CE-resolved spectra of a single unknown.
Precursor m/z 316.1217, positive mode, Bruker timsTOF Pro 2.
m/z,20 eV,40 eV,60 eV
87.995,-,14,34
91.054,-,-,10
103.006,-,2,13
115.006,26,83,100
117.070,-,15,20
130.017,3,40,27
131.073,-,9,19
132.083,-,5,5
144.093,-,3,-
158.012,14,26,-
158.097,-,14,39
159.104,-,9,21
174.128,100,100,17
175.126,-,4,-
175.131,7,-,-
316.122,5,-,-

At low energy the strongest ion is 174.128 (C12H16N+), but at high energy 115.006 (C4H4ClN2+) outgrows it.
Question: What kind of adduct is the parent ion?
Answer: [M+H]+
Question: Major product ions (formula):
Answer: 174.128 C12H16N+, 159.104 C11H13N+, 158.097 C11H12N+, 158.012 C5H5ClN3O+, 131.073 C9H9N+, 130.017 C4H5ClN3+, 117.070 C9H9+, 115.006 C4H4ClN2+
Question: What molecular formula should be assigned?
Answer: C17H18ClN3O
Question: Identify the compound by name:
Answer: 5-chloro-N-[6-(propan-2-yl)-2,3-dihydro-1H-inden-1-yl]pyrimidine-4-carboxamide
Question: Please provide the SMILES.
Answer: c12cc(C(C)C)ccc1CCC2NC(=O)c1ncncc1Cl
